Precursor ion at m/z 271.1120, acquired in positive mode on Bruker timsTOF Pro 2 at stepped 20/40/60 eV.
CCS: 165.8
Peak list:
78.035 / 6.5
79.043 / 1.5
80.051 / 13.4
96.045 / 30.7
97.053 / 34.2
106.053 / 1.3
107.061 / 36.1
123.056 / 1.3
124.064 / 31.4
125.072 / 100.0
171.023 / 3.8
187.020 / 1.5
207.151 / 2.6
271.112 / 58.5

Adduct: [M+H]+
Fragments: 171.023 C6H7N2O2S+; 125.072 C6H9N2O+; 124.064 C6H8N2O+; 107.061 C6H7N2+; 96.045 C5H6NO+; 80.051 C5H6N+; 78.035 C5H4N+
Formula: C12H18N2O3S
Rdbe: 5
Groups: aniline nitrogen; sulfonamide; pyridine
Smiles: Cc1cc(NS(=O)(=O)CCC2(C)CC2)c[nH]c1=O
